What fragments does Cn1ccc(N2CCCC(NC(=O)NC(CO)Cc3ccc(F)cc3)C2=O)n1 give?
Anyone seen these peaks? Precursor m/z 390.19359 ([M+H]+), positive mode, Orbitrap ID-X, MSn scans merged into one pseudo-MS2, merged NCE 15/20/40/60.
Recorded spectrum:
54.03381;49 [C3H4N+]
70.06499;390 [C4H8N+]
81.04466;47 [C4H5N2+]
98.07113;240 [C4H8N3+]
108.05556;261 [C5H6N3+]
109.04460;59 [C7H6F+]
148.08686;46 [C8H10N3+]
150.10248;1000 [C8H12N3+]
177.11350;616 [C9H13N4+]
178.09754;174 [C9H12N3O+]
195.12406;940 [C9H15N4O+]
221.10342;86 [C10H13N4O2+]
